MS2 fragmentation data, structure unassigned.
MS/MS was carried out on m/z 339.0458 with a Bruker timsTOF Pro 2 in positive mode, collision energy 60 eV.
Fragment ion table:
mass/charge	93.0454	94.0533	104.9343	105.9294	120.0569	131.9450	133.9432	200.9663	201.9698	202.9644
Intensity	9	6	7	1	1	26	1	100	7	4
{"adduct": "[M+H]+", "fragments": "200.9663 C6H6BrN2O+; 94.0533 C5H6N2+; 93.0454 C5H5N2+", "formula": "C13H15BrN4O2", "groups": "amide, methoxy, pyridine, pyrazole, aryl bromide", "smiles": "COc1ccc(N(C)C(=O)c2nn(C)c(C)c2Br)nc1"}
